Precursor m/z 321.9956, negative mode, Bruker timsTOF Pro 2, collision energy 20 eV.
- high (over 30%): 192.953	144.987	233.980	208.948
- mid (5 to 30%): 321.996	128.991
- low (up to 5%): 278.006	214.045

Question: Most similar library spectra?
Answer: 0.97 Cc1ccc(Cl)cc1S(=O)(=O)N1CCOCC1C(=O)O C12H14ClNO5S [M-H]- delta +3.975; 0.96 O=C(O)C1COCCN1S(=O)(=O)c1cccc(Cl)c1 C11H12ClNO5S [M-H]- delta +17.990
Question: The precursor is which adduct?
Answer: [M-H]-
Question: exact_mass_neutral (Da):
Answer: 323.0030
Question: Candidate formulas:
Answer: C11H11ClFNO5S (-0.5 ppm), C12H4ClF2N5O2 (+2.2 ppm), C7H9F4N3O3S2 (+2.3 ppm), C9H11Cl2N5O2S (+5.7 ppm); 82 CHNOPSFCl formulas within 10 ppm
Question: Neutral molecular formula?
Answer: C11H11ClFNO5S
Question: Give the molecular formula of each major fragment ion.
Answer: 233.980 C8H6ClFNO2S-, 192.953 C6H3ClFO2S-, 128.991 C6H3ClF-
Question: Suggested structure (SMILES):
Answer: c1cc(S(=O)(=O)N2CCOCC2C(=O)O)cc(Cl)c1F
